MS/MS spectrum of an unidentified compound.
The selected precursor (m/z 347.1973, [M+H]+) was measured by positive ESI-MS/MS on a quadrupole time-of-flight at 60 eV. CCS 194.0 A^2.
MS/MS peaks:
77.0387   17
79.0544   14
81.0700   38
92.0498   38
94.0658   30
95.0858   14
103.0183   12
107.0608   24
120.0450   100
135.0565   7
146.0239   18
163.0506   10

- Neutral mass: 346.1893
- Any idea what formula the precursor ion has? C19H27N2O4+
- Which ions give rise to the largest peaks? 120.0450 C7H6NO+; 107.0608 C6H7N2+; 94.0658 C6H8N+; 92.0498 C6H6N+; 81.0700 C6H9+
- Note: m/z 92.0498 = C6H6N+
- What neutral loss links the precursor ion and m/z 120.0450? C12H21NO3
- Motif-indicating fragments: 77.0387 = phenyl
- Neutral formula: C19H26N2O4
- What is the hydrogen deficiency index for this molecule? 8
- What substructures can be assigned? carboxylic acid; amide; benzene ring
- Which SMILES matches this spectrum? CC(C)NC(=O)c1ccc(NC(=O)CC2(C(=O)O)CCCCC2)cc1
